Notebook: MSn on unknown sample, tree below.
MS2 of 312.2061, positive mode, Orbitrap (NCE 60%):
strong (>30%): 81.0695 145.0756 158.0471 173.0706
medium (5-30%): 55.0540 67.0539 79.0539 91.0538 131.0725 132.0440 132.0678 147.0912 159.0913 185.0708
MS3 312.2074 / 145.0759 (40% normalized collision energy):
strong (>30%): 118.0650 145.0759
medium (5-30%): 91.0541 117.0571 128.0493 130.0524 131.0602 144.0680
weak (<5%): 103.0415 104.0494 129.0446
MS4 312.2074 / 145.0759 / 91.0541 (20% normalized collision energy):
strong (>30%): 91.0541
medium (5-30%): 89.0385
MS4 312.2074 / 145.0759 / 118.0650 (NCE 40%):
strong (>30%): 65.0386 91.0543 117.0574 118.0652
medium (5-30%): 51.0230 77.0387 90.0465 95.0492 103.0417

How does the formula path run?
C19H26N3O+, minus C10H17NO gives C9H9N2+, minus C2H2N2 gives C7H7+
C19H26N3O+, minus C10H17NO gives C9H9N2+, minus CHN gives C8H8N+
1. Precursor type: [M+H]+
2. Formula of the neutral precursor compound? C19H25N3O
3. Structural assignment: Cn1ccc2ccc(NC(=O)N3CC4CCCCCCC43)cc21
